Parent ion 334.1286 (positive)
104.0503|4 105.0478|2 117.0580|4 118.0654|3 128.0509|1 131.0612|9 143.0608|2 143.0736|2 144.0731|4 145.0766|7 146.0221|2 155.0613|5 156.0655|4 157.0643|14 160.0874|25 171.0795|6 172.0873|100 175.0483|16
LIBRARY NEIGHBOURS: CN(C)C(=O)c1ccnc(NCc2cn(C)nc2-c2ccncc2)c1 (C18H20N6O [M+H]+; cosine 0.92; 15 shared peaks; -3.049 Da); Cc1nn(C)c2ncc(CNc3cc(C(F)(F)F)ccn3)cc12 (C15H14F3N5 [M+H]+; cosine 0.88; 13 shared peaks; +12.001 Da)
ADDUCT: [M+H]+
FORMULA: C16H14F3N5
SMILES: Cn1cc(CNc2cc(C(F)(F)F)ccn2)c(-c2ccncc2)n1
INSTRUMENT: Bruker timsTOF Pro 2
COLLISION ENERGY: 40 eV
CCS: 178.2
